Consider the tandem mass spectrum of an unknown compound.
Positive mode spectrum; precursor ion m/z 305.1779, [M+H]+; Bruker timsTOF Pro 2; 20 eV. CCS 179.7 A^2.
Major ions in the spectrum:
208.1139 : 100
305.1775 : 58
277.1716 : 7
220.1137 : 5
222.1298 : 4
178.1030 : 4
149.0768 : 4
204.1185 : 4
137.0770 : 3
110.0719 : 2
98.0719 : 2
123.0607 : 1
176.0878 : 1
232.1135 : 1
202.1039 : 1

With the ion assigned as [M+H]+, the free molecule has mass 305.1779 - 1.0073 = 304.1706.
Neutral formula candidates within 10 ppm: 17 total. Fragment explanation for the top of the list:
C15H28O4S -0.7 ppm, 84%
C13H22F2N4O2 -1.5 ppm, 13%
C16H21FN4O +2.2 ppm, 100%
C9H18F2N10 +7.3 ppm, 15%
The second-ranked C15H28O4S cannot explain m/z 149.0768, whereas C16H21FN4O assigns it as C10H10F+.
Fragment-based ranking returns C16H21FN4O; error = +2.2 ppm, RDBE = 8.
So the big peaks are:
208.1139 C12H15FNO+, loss of C4H7N3
178.1030 C11H13FN+, loss of C5H9N3O
149.0768 C10H10F+, loss of C6H12N4O
These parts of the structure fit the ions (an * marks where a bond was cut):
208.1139 *CN1CCOC(c2ccc(F)c(C)c2)C1
The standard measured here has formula C16H21FN4O and structure CCn1nncc1CN1CCOC(c2ccc(F)c(C)c2)C1.
